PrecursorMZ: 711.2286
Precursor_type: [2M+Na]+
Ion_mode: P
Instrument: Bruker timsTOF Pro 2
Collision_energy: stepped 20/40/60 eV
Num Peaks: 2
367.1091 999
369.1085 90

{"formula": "C18H20N2O3S"}
